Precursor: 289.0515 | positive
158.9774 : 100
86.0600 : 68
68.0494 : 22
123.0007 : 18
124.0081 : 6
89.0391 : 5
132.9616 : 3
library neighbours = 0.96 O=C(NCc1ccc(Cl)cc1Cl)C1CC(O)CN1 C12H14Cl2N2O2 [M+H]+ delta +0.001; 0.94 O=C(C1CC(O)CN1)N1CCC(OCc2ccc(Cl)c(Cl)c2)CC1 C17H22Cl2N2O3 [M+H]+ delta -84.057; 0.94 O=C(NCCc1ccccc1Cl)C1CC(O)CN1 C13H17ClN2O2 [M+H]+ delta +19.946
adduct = [M+H]+
candidate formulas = C8H15ClFN2O4P (+0.1 ppm), C9H17ClO6S (+2.7 ppm), C12H14Cl2N2O2 (+3.4 ppm), C15H12O4S (-4.9 ppm), C7H14ClFN4O3S (-5.9 ppm); 55 CHNOPSFCl formulas within 10 ppm
formula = C12H14Cl2N2O2
smiles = O=C(NCc1c(Cl)cccc1Cl)C1CC(O)CN1
instrument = Bruker timsTOF Pro 2
collision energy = 60 eV
ccs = 166.9
